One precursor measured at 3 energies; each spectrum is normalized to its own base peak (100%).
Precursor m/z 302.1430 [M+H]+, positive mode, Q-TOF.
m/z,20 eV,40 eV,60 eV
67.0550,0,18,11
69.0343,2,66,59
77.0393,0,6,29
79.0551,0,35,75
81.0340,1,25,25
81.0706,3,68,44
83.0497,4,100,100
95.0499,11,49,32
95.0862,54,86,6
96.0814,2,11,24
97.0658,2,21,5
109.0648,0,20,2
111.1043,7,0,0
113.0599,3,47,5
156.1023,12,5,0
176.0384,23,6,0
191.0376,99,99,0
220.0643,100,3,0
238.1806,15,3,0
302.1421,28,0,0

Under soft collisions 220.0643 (C8H14NO4S+) leads; under hard collisions 83.0497 (C5H7O+) leads.
Neutral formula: C14H23NO4S
Output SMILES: CC1=C(C)CN(S(=O)(=O)CC2CC3COCC3O2)CC1
